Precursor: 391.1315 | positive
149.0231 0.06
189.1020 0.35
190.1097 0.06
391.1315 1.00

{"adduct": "[M+H]+", "formula": "C19H22N2O5S", "smiles": "COc1ccc(S(=O)(=O)Nc2ccc(N3CCCC3=O)c(C)c2)cc1OC", "instrument": "Orbitrap ID-X", "collision_energy": "NCE 20"}
